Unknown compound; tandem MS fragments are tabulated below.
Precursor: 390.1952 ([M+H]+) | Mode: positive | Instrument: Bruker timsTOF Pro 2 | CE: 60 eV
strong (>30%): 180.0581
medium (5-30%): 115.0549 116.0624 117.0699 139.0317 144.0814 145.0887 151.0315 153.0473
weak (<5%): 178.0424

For [M+H]+ the neutral molecule weighs 390.1952 - 1.0073 = 389.1879.
Searched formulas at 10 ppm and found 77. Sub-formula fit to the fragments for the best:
C14H28ClN9S +0.6 ppm, 100%
C16H25F2N5O4 +1.2 ppm, 100%
C21H28ClN3O2 +2.4 ppm, 100%
C20H28N3O3P +2.8 ppm, 100%
Coverage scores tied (C21H28ClN3O2, C14H28ClN9S); formula set to C21H28ClN3O2 (+2.4 ppm, RDBE 9).
Key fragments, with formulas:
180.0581 C10H11ClN+, loss of C11H18N2O2
151.0315 C9H8Cl+, loss of C12H21N3O2
144.0814 C10H10N+, loss of C11H19ClN2O2
116.0624 C9H8+, loss of C12H21ClN3O2
115.0549 C9H7+, loss of C12H22ClN3O2
Annotated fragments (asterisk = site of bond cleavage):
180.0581 *CN1CCc2c(Cl)cccc2C1
151.0315 *CCc1c(Cl)cccc1C*
144.0814 *CN1CCc2c(*)cccc2C1
Formula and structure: C21H28ClN3O2; O=C(CN1CCc2c(Cl)cccc2C1)N1CCC(C(=O)N2CCCC2)CC1
